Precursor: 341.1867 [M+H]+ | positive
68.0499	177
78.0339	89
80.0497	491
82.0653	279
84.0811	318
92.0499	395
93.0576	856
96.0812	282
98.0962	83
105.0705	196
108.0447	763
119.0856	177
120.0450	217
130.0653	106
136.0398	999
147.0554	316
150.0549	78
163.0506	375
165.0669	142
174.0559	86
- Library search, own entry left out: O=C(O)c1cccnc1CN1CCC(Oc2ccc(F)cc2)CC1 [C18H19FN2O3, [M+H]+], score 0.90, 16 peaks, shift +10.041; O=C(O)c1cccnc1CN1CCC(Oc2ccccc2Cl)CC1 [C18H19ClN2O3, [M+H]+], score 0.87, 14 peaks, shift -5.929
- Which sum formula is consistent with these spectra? C20H24N2O3
- Assigned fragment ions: 163.0506 C8H7N2O2+; 147.0554 C8H7N2O+; 136.0398 C7H6NO2+; 108.0447 C6H6NO+; 93.0576 C6H7N+; 92.0499 C6H6N+; 84.0811 C5H10N+; 80.0497 C5H6N+
- What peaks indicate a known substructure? 84.0811 = tetrahydropyridinium (piperidine type)
- Inferred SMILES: Cc1ccc(C)c(OC2CCN(Cc3ncccc3C(=O)O)CC2)c1
- Which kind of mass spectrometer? Bruker timsTOF Pro 2
- Energy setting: 60 eV
- CCS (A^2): 187.4
